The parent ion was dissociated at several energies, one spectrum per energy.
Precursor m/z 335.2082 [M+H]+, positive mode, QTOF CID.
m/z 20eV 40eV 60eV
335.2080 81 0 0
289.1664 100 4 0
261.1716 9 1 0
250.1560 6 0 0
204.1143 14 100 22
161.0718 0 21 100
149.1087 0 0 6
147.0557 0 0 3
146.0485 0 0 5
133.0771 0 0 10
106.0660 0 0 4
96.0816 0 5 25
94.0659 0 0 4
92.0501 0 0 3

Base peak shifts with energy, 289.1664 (C15H21N4O2+) first, then 161.0718 (C9H9N2O+) at the top of the ramp.
FRAGMENTS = 289.1664 C15H21N4O2+, 204.1143 C11H14N3O+, 161.0718 C9H9N2O+, 133.0771 C8H9N2+, 96.0816 C6H10N+
FORMULA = C17H26N4O3
NAME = ethyl 2-{1-[(cyclopropylcarbamoyl)methyl]piperidin-4-yl}-4-methyl-1H-imidazole-5-carboxylate
SMILES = O=C(CN1CCC(c2nc(C)c(C(=O)OCC)[nH]2)CC1)NC1CC1
